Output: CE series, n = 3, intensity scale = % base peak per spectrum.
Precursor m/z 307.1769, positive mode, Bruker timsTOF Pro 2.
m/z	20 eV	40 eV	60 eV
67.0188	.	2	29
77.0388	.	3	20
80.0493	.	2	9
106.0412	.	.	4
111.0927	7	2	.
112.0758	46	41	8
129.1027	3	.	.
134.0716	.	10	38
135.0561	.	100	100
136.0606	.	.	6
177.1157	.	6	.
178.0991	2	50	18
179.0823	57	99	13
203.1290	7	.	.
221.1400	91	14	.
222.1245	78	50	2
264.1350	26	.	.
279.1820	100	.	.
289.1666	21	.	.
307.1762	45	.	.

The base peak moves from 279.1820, C14H23N4O2+, at the lowest energy to 135.0561, C7H7N2O+, at the highest.
Q: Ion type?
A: [M+H]+
Q: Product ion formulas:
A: 289.1666 C15H21N4O2+, 279.1820 C14H23N4O2+, 264.1350 C13H18N3O3+, 222.1245 C11H16N3O2+, 221.1400 C11H17N4O+, 179.0823 C9H11N2O2+, 178.0991 C9H12N3O+, 135.0561 C7H7N2O+
Q: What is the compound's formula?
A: C15H22N4O3
Q: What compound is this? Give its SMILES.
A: CC1Cc2c(C(=O)N3CCNC(=O)C3(C)C)n[nH]c2C(C)O1
